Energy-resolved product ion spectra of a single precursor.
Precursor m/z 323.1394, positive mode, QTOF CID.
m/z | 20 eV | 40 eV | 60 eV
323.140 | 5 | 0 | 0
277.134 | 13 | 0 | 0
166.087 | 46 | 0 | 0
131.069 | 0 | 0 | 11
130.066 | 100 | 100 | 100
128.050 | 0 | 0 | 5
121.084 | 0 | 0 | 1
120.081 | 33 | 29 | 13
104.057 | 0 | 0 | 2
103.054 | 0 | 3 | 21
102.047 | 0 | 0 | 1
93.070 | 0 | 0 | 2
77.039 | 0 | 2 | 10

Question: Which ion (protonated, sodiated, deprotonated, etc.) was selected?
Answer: [M+H]+
Question: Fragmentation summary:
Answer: 277.134 C18H17N2O+, 166.087 C9H12NO2+, 130.066 C9H8N+, 120.081 C8H10N+, 103.054 C8H7+
Question: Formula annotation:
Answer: C19H18N2O3
Question: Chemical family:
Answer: Carboxylic acids and derivatives
Question: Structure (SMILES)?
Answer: O=C(Cc1c[nH]c2ccccc12)NC(Cc1ccccc1)C(=O)O
Question: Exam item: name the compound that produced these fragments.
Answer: indole-3-acetyl-phenylalanine
